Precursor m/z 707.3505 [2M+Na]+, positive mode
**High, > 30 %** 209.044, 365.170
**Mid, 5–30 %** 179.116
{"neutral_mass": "342.1804", "formula": "C17H22N6O2", "fragments": "365.170 C17H22N6NaO2+, 209.044 C9H6N4NaO+, 179.116 C8H16N2NaO+", "smiles": "CCNC(=O)C1CCCN(C(=O)Nc2ccc(-n3cccn3)nc2)C1", "name": "N3-ethyl-N1-[6-(1H-pyrazol-1-yl)pyridin-3-yl]piperidine-1,3-dicarboxamide", "instrument": "Bruker timsTOF Pro 2", "collision_energy": "60 eV", "ccs": "253.9"}
